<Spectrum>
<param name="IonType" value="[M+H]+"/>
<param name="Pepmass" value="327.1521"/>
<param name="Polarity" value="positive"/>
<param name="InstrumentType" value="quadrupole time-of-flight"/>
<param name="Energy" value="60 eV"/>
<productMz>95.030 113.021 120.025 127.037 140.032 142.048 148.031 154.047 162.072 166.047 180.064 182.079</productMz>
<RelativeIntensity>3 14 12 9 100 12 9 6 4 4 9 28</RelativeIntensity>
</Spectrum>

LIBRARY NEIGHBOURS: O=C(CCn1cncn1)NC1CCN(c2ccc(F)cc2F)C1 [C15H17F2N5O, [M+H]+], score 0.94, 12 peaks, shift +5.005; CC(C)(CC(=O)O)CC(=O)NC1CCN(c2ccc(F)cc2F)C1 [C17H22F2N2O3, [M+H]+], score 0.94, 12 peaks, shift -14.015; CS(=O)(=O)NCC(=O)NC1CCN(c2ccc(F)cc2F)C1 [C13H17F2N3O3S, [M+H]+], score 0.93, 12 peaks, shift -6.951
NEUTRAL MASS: 326.1442
CANDIDATE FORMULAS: C11H26N4O3S2 (+0.6 ppm), C13H21F3N2O4 (-1.6 ppm), C16H20F2N2O3 (+1.9 ppm), C10H23ClN6O4 (-6.5 ppm), C11H23FN4O4S (+7.4 ppm); 42 CHNOPSFCl formulas within 10 ppm
FORMULA: C16H20F2N2O3
FRAGMENTS: 182.079 C10H10F2N+, 180.064 C10H8F2N+, 166.047 C9H6F2N+, 154.047 C8H6F2N+, 142.048 C7H6F2N+, 140.032 C7H4F2N+, 127.037 C7H5F2+, 113.021 C6H3F2+
GROUPS: carboxylic acid, amide, aniline nitrogen, benzene ring, pyrrolidine, aryl fluoride
SMILES: CC(C)(CC(=O)NC1CCN(c2ccc(F)cc2F)C1)C(=O)O
